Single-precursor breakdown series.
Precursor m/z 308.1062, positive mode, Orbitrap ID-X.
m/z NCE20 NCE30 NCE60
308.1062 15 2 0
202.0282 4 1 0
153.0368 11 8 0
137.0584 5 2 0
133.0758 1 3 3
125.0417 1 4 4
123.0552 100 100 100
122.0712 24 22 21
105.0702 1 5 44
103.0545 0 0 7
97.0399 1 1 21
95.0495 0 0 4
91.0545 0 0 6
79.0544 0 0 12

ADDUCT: [M+H]+
FRAGMENTS: 153.0368 C8H9OS+; 123.0552 C6H7N2O+; 122.0712 C6H8N3+; 105.0702 C8H9+; 97.0399 C4H5N2O+
FORMULA: C14H17N3O3S
SMILES: Cc1ccc(C)c(S(=O)(=O)NCCn2ncccc2=O)c1
